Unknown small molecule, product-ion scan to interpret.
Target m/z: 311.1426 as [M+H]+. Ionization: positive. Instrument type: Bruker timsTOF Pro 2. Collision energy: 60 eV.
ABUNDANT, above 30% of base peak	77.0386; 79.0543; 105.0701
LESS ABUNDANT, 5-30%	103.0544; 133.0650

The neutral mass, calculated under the [M+H]+ assumption, is 311.1426 - 1.0073 = 310.1353 Da.
Filtering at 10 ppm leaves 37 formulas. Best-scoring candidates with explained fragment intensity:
C15H22N2O3S +0.7 ppm, 100%
C23H18O -1.4 ppm, 100%
C16H15FN6 +3.5 ppm, 100%
C20H19FO2 -5.1 ppm, 100%
Both C15H22N2O3S and C23H18O account for the product ions equally. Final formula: C15H22N2O3S (+0.7 ppm, RDBE 6).
Fragment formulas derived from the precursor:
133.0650 C9H9O+, loss of C6H14N2O2S
105.0701 C8H9+, loss of C7H14N2O3S
103.0544 C8H7+, loss of C7H16N2O3S
77.0386 C6H5+, loss of C9H18N2O3S; phenyl
The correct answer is 1-[1-(3,4-dimethylbenzoyl)pyrrolidin-2-yl]-N-methylmethanesulfonamide, C15H22N2O3S, SMILES CNS(=O)(=O)CC1CCCN1C(=O)c1ccc(C)c(C)c1.
